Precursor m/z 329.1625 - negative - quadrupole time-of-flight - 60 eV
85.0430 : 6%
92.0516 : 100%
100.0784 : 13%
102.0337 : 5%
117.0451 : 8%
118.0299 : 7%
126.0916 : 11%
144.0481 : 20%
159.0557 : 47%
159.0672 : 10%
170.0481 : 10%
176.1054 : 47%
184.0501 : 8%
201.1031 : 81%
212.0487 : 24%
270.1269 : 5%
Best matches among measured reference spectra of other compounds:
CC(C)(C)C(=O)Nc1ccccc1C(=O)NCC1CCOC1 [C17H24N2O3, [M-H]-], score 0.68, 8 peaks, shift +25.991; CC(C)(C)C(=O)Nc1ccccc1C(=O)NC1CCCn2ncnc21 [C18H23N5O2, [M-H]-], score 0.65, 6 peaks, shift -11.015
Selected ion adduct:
[M-H]-
What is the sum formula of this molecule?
C17H22N4O3
Formula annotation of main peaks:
201.1031 C12H13N2O-, 159.0557 C9H7N2O-, 144.0481 C9H6NO-, 100.0784 C5H10NO-, 92.0516 C6H6N-
Structure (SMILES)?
Cc1noc(C(C)NC(=O)c2ccccc2NC(=O)C(C)(C)C)n1
